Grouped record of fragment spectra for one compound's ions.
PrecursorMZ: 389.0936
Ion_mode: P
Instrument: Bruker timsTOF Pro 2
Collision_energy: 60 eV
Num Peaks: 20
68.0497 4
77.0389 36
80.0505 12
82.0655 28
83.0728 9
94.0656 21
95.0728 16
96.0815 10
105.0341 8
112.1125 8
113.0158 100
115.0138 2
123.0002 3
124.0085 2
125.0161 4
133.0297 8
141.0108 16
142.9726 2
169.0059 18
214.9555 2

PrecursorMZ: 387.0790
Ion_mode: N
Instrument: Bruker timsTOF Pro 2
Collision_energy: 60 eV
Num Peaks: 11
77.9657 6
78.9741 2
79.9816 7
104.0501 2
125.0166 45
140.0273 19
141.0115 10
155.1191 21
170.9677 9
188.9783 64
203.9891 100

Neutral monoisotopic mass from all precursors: 388.0863 from 389.0936 as [M+H]+, 388.0863 from 387.0790 as [M-H]-.
Formula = C16H21ClN2O5S
Fragments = from the [M+H]+ precursor, 113.0158 C6H6Cl+; 95.0728 C6H9N+; 94.0656 C6H8N+; 82.0655 C5H8N+; 77.0389 C6H5+
Smiles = C1CC(CC(N)=O)CCCN1S(=O)(=O)c1cc(Cl)cc(C(=O)O)c1C
Name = 3-{[4-(carbamoylmethyl)azepan-1-yl]sulfonyl}-5-chloro-2-methylbenzoic acid
